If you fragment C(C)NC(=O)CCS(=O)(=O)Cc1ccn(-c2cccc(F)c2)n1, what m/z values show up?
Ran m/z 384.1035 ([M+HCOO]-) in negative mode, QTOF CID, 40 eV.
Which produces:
175.067 100
63.963 23
81.046 4
CCS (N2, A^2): 183.4
